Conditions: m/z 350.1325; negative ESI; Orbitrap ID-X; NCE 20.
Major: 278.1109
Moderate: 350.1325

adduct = [M-H]-
candidate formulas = C17H19F2N3O3 (+0.9 ppm), C11H20F2N7O2P (+3.9 ppm), C16H24ClF2NO3 (-4.3 ppm); 32 CHNOPSFCl formulas within 5 ppm
formula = C17H19F2N3O3
groups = carboxylic acid, amide, benzene ring, pyrazole, aryl fluoride
smiles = C(CC(=O)O)N(Cc1ccc(F)c(F)c1)C(=O)c1c(C)nn(C)c1C
name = 3-{N-[(3,4-difluorophenyl)methyl]-1-(1,3,5-trimethyl-1H-pyrazol-4-yl)formamido}propanoic acid
